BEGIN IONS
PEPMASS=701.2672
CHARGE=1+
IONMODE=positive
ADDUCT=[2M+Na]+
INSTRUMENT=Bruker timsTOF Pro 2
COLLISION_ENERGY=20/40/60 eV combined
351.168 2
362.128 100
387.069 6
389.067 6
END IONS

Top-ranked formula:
C19H18FN3O2
